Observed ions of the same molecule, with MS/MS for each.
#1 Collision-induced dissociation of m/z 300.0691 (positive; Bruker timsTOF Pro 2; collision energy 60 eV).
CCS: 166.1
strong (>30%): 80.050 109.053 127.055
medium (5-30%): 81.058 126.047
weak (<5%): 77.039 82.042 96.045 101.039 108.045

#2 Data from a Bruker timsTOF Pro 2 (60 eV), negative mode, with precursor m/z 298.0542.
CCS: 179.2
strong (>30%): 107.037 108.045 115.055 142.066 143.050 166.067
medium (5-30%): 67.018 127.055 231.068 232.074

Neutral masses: 299.0618 from 300.0691 as [M+H]+; 299.0615 from 298.0542 as [M-H]-.
Formula: C16H13NO3S
Fragments: from the [M-H]- precursor, 127.055 C10H7-; 108.045 C6H6NO-; 107.037 C6H5NO-
Smiles: O=S(=O)(Nc1cccc(O)c1)c1ccc2ccccc2c1
